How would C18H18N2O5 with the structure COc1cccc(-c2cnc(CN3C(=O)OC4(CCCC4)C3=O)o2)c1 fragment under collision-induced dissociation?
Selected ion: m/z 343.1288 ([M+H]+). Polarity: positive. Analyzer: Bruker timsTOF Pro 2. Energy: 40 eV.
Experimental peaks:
95.0499 5 C6H7O+
105.0707 7
118.0420 3
133.0654 100
188.0717 31 C11H10NO2+
